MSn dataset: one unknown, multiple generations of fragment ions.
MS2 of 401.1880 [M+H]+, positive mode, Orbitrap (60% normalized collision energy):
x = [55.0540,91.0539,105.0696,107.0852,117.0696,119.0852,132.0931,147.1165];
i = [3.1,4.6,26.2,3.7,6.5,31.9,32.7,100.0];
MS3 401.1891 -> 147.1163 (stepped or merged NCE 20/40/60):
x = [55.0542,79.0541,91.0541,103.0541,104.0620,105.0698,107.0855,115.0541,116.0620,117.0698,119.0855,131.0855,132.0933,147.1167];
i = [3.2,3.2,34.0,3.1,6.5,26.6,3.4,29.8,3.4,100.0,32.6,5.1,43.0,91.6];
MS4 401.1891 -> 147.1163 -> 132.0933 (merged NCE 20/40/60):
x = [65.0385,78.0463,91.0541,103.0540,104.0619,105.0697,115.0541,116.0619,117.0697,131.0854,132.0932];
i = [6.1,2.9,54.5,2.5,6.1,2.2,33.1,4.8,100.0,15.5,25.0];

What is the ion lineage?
C22H29N2O3S+ -(C11H14N2O3S)-> C11H15+ -(CH3)-> C10H12+
1. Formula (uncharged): C22H28N2O3S
2. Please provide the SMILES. CC(C)(C)c1ccc(CN(C(=O)Nc2ccccc2)C2CCS(=O)(=O)C2)cc1
